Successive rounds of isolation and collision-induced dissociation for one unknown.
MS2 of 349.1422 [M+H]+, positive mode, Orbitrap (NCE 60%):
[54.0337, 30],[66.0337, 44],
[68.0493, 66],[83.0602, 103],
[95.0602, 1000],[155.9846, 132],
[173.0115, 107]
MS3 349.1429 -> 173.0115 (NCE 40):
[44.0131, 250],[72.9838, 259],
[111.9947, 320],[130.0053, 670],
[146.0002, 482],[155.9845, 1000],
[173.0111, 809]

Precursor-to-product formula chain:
C17H22ClN4O2+ -(C11H16N2)-> C6H6ClN2O2+
FORMULA: C17H21ClN4O2
SMILES: Cc1[nH]ncc1CNC(=O)c1cnc(OC2CCCCC2)c(Cl)c1
NAME: 5-chloro-6-(cyclohexyloxy)-N-[(3-methyl-1H-pyrazol-4-yl)methyl]pyridine-3-carboxamide
